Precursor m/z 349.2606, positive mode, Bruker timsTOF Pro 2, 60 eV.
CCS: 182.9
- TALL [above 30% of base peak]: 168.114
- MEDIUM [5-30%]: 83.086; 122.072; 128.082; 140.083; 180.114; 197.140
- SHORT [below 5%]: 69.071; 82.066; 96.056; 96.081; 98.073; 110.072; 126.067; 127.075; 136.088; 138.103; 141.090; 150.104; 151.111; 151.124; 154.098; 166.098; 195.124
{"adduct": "[M+H]+", "formula": "C19H32N4O2", "precursor_ion": "C19H33N4O2+", "smiles": "CC(C)CC1(C(=O)N2CCCC(c3nnc(CO)n3C)C2)CCCC1"}
